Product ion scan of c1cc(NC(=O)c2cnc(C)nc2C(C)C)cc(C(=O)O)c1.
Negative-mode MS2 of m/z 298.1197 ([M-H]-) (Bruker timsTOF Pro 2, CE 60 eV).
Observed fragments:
92.0509:100[C6H6N-] 107.0616:55 135.0945:20[C8H11N2-] 118.0299:6[C7H4NO-] 93.0332:5 116.0517:4[C8H6N-]
